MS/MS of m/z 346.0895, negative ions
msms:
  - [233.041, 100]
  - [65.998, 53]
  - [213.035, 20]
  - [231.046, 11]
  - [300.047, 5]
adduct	[M-H]-
neutral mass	347.0969
formula	C18H15F2NO4
precursor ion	C18H14F2NO4-
neutral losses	C2H6O (ethanol) to 300.047
class	Phenylpropanoids and polyketides / Neoflavonoids
smiles	CCOC(=O)C1=C(N)Oc2cc(O)ccc2C1c1ccc(F)cc1F
instrument	Orbitrap ID-X
collision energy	NCE 30
